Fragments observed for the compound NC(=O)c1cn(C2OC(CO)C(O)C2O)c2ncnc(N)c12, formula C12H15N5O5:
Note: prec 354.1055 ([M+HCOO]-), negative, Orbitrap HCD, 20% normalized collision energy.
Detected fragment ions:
- S (>30%): 176.0569, 308.0991 [C12H14N5O5-]
